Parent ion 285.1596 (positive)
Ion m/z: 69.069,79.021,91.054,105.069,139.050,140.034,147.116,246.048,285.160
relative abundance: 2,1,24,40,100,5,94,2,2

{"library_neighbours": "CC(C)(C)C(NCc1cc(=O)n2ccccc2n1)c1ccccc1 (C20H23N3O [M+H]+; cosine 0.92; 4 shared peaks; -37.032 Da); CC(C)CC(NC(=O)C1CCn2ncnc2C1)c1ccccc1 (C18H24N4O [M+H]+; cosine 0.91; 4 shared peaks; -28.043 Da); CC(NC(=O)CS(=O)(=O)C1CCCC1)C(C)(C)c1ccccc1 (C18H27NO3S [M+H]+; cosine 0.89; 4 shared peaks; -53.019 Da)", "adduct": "[M+H]+", "neutral_mass": "284.1525", "candidate_formulas": "C17H20N2O2 (-0.5 ppm), C7H18F2N8O2 (+0.9 ppm), C12H23F3N2S (-3.8 ppm), C12H20F4N2O (+4.0 ppm), C10H17FN8O (+4.9 ppm); 13 CHNOPSFCl formulas within 5 ppm", "formula": "C17H20N2O2", "fragments": "147.116 C11H15+, 139.050 C6H7N2O2+, 91.054 C7H7+", "groups": "amide; benzene ring; pyridine", "smiles": "CC(C)(C)C(NC(=O)c1cccc(=O)[nH]1)c1ccccc1", "instrument": "Orbitrap ID-X", "collision_energy": "NCE 15"}
